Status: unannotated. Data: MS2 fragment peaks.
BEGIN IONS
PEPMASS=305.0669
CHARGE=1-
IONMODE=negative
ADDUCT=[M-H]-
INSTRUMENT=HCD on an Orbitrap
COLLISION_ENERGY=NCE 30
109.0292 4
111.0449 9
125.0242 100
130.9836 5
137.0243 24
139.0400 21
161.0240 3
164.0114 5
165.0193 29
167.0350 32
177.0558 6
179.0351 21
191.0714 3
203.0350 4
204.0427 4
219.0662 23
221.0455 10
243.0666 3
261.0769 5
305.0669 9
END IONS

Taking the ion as [M-H]-, the neutral mass is 305.0669 + 1.0073 = 306.0742 Da.
Formula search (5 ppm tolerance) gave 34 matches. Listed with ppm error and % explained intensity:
C15H14O7 +0.7 ppm, 99%
C13H16F2O4S +1.4 ppm, 97%
C7H17F2N4O3PS +4.8 ppm, 97%
The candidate C15H14O7 wins on explained fragment intensity; error +0.7 ppm, RDBE 9.
Here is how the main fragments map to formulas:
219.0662 C12H11O4-, loss of C3H2O3
179.0351 C9H7O4-, loss of C6H6O3
167.0350 C8H7O4-, loss of C7H6O3
165.0193 C8H5O4-, loss of C7H8O3
139.0400 C7H7O3-, loss of C8H6O4
137.0243 C7H5O3-, loss of C8H8O4
125.0242 C6H5O3-, loss of C9H8O4
Parts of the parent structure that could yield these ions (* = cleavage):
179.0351 *C1Oc2cc(O)cc(O)c2CC1O
125.0242 *c1cc(O)c(O)c(O)c1
Thus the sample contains (-)-Epigallocatechin (C15H14O7), drawn as Oc1cc(O)c2c(c1)OC(c1cc(O)c(O)c(O)c1)C(O)C2.
Likely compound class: Flavans
Natural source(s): Camellia sinensis, Vitis vinifera, among others
